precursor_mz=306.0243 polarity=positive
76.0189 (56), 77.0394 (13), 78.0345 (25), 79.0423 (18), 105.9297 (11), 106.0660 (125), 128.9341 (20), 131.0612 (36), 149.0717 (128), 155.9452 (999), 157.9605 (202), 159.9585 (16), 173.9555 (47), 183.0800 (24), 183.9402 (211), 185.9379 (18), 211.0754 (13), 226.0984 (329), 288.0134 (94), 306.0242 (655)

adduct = [M+H]+
formula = C13H12BrN3O
precursor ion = C13H13BrN3O+
smiles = CCc1cccnc1NC(=O)c1ncccc1Br
name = 3-bromo-N-(3-ethylpyridin-2-yl)pyridine-2-carboxamide
instrument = Bruker timsTOF Pro 2
collision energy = stepped 20/40/60 eV
ccs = 156.7
